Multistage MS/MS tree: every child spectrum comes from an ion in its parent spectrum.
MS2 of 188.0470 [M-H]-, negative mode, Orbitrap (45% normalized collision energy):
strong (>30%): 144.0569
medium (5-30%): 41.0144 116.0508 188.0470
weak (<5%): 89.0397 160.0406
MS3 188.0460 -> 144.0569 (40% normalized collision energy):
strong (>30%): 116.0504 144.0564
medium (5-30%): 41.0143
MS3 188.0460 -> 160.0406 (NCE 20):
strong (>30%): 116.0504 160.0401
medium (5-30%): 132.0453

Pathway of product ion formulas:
C9H6N3O2- -(CO2)-> C8H6N3-
C9H6N3O2- -(N2)-> C9H6NO2-
{"formula": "C9H7N3O2", "smiles": "O=C(O)c1ccc(-c2ncn[nH]2)cc1"}
